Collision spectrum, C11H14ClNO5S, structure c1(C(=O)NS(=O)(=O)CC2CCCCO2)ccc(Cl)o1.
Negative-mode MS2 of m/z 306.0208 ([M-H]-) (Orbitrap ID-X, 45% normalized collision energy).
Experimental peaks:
# dominant
63.962 / 163.043
# intermediate
64.970 / 178.054 / 41.998 / 306.021 / 79.006 / 65.003 / 114.983
